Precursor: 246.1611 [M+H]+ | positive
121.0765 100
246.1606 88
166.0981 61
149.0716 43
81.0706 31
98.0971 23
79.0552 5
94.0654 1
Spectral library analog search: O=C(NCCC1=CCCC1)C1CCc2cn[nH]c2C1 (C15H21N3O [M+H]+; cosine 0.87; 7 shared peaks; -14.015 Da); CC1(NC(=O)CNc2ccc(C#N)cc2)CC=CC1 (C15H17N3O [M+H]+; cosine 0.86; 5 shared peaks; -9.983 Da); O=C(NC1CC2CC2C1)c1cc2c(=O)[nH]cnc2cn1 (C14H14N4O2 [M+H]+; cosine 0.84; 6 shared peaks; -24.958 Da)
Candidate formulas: C11H20FN3O2 (-0.5 ppm), C12H24NO2P (-2.6 ppm), C14H19N3O (+4.1 ppm), C9H19F4N3 (+9.4 ppm); 6 CHNOPSFCl formulas within 10 ppm
Write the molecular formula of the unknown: C14H19N3O
Structure, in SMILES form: O=C(NC1CC2CC2C1)C1CCc2cn[nH]c2C1
Can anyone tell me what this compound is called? N-{bicyclo[3.1.0]hexan-3-yl}-4,5,6,7-tetrahydro-1H-indazole-6-carboxamide
MS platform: Bruker timsTOF Pro 2
Energy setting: 20 eV
